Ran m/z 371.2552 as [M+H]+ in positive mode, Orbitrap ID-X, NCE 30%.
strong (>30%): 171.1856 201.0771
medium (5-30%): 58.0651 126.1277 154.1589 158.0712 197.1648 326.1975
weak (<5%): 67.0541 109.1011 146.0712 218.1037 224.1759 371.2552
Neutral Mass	370.2481
Precursor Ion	C20H31N6O+
Fragments	326.1975 C18H24N5O+, 201.0771 C10H9N4O+, 197.1648 C11H21N2O+, 171.1856 C10H23N2+, 158.0712 C9H8N3+, 154.1589 C10H20N+, 126.1277 C8H16N+, 58.0651 C3H8N+
Neutral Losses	C2H7N (dimethylamine or ethylamine) to 326.1975
Formula	C20H30N6O
Rdbe	9
Groups	tertiary amine, urea, pyridine, imidazole
Smiles	CN(C)C(CNC(=O)NCc1ccc(-n2ccnc2)nc1)C1CCCCC1
